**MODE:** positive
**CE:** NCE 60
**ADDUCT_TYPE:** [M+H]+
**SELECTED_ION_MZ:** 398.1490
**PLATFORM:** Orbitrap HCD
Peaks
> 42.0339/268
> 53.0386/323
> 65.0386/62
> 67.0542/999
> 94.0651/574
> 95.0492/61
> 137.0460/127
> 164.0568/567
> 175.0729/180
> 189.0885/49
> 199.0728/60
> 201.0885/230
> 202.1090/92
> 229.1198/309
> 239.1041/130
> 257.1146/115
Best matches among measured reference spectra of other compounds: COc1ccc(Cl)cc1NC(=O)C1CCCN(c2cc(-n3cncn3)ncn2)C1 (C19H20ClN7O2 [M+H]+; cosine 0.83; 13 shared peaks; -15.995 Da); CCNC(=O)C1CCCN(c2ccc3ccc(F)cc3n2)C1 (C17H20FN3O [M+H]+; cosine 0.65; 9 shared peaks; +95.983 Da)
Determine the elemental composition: C19H20ClN7O
Assign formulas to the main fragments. 239.1041 C12H11N6+; 229.1198 C11H13N6+; 201.0885 C9H9N6+; 175.0729 C7H7N6+; 94.0651 C6H8N+; 67.0542 C5H7+; 53.0386 C4H5+; 42.0339 C2H4N+
Annotated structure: Cc1ccc(NC(=O)C2CCCN(c3ccc(-n4cncn4)nn3)C2)c(Cl)c1
